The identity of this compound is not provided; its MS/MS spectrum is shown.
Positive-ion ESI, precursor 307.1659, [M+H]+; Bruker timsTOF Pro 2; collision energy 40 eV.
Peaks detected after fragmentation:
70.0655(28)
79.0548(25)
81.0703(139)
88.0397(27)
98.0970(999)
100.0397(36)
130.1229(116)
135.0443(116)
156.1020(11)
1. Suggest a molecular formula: C16H22N2O4
2. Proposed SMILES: COC1CCC(C)N(C(=O)NCc2cccc(C(=O)O)c2)C1
